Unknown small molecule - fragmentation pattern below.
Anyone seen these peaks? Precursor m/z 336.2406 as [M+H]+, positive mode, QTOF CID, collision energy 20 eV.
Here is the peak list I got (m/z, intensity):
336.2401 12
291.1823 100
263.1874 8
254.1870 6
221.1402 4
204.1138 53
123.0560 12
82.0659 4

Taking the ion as [M+H]+, the neutral mass is 336.2406 - 1.0073 = 335.2333 Da.
Accurate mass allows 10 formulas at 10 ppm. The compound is C17H29N5O2 (+3.6 ppm, 6 rings plus double bonds).
Identify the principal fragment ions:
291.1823 C15H23N4O2+, loss of dimethylamine or ethylamine (C2H7N)
263.1874 C14H23N4O+, loss of C3H7NO
254.1870 C13H24N3O2+, loss of C4H6N2
221.1402 C11H17N4O+, loss of C6H13NO
204.1138 C11H14N3O+, loss of C6H16N2O
123.0560 C6H7N2O+, loss of C11H23N3O
82.0659 C5H8N+, loss of C12H22N4O2
Pieces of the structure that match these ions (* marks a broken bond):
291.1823 *C(C(=O)N1CCC(NC(=O)C(C)C)CC1)c1cncn1C
254.1870 *C(C(=O)N1CCC(NC(=O)C(C)C)CC1)N(C)C
204.1138 *C1CCN(C(=O)C(*)c2cncn2C)CC1
123.0560 *C(=O)C(*)c1cncn1C
The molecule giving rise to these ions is CC(C)C(=O)NC1CCN(C(=O)C(c2cncn2C)N(C)C)CC1 (C17H29N5O2).
